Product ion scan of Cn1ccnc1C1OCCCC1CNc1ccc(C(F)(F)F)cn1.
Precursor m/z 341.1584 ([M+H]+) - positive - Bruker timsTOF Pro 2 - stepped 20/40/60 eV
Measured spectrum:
strong (>30%): 167.1186 [C9H15N2O+] 341.1589 [C16H20F3N4O+]
medium (5-30%): 107.0609 [C6H7N2+] 121.0767 122.0845 146.0219 [C6H3F3N+] 149.1081 175.0485 [C7H6F3N2+] 179.1187 [C10H15N2O+]
weak (<5%): 95.0611 96.0691 [C5H8N2+] 120.0689 133.0767 134.0841 [C8H10N2+]
